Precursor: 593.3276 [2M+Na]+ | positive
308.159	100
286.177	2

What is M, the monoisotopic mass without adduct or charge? 285.1689. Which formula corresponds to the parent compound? C13H23N3O4. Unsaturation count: 4. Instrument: Bruker timsTOF Pro 2. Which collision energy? stepped 20/40/60 eV. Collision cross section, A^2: 239.9.
